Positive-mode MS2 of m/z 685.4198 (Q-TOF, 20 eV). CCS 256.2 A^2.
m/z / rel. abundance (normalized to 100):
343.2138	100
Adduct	[2M+H]+
Formula	C19H26N4O2
Fragments	343.2138 C19H27N4O2+
